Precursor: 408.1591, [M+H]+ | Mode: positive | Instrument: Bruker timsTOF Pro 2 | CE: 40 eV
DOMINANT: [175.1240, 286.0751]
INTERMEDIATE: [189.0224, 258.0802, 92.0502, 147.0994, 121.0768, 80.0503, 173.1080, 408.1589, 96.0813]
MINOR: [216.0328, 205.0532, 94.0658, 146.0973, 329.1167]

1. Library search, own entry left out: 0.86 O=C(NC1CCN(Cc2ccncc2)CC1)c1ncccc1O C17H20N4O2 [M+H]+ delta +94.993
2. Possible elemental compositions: C19H25N3O5S (+0.8 ppm), C22H22ClN5O (+1.3 ppm), C25H20F3NO (+5.2 ppm); 139 CHNOPSFCl formulas within 10 ppm
3. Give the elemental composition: C22H22ClN5O
4. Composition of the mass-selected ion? C22H23ClN5O+
5. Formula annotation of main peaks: 286.0751 C15H13ClN3O+; 258.0802 C14H13ClN3+; 189.0224 C10H6ClN2+
6. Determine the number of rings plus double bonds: 14
7. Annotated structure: O=C(NC1CCN(Cc2ccncc2)CC1)c1ccnc(-c2ccc(Cl)cc2)n1
